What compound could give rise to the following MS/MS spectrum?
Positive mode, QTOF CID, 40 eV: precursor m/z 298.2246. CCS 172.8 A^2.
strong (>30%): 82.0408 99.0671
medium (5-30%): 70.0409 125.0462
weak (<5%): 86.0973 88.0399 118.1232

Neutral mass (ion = [M+H]+): 298.2246 - 1.0073 = 297.2173 Da.
Formula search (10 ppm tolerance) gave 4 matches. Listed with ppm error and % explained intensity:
C11H28FN5O3 -1.0 ppm, 31%
C14H27N5O2 +2.9 ppm, 100%
C9H28ClN9 +5.7 ppm, 14%
C9H25F2N9 -9.3 ppm, 2%
C14H27N5O2 accounts for the largest share of fragment intensity and is selected (+2.9 ppm, RDBE 4).
Key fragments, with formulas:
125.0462 C4H5N4O+, loss of C10H23NO
99.0671 C3H7N4+, loss of C11H21NO2
86.0973 C5H12N+, loss of C9H16N4O2
82.0408 C3H4N3+, loss of C11H24N2O2
70.0409 C2H4N3+, loss of C12H24N2O2
Portions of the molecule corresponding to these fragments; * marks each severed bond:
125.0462 *C(=O)NCc1ncnn1*
99.0671 *NCc1ncnn1*
86.0973 *NCC(*)C(C)C
82.0408 *Cc1ncnn1*
We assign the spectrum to 1-[(1-tert-butyl-1H-1,2,4-triazol-5-yl)methyl]-3-(2-methoxy-3-methylbutyl)urea, formula C14H27N5O2, SMILES n1cnn(C(C)(C)C)c1CNC(=O)NCC(OC)C(C)C.
